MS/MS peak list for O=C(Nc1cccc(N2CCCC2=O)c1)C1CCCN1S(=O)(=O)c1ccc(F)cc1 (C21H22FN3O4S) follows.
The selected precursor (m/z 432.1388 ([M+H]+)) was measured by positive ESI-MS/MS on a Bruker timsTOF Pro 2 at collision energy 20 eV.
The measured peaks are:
177.1030	0.11
228.0498	1.00 [C10H11FNO2S+]
230.0468	0.05
432.1396	0.20 [C21H23FN3O4S+]
CCS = 202.1
